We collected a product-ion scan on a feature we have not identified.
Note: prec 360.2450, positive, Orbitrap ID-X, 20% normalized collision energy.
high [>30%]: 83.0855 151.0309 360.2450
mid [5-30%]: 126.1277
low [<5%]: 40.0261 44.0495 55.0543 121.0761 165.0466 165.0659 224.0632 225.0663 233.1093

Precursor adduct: [M+H]+
Enter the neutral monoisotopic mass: 359.2380
State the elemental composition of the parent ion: C23H35ClN+
Which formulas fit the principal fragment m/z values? 233.1093 C15H18Cl+, 151.0309 C9H8Cl+, 126.1277 C8H16N+, 83.0855 C6H11+, 55.0543 C4H7+
The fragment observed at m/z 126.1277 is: C8H16N+
Single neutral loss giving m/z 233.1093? C8H17N
Predicted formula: C23H34ClN
Q: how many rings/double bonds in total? 7
Which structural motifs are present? tertiary amine; benzene ring; aryl chloride
Structure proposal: Clc1cc(C=CCN(CC)C2CCCCC2)ccc1C1CCCCC1
